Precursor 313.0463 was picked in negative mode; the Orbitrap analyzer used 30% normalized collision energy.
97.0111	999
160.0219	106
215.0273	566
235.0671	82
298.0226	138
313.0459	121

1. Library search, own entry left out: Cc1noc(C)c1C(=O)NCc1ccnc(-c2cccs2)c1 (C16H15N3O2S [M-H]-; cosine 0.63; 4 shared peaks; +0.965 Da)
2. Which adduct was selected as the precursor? [M-H]-
3. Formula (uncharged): C16H14N2OS2
4. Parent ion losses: CH3 (a methyl radical) to 298.0226
5. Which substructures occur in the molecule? amide, pyridine, thiophene
6. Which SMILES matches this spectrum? Cc1ccc(C(=O)NCc2cncc(-c3cccs3)c2)s1
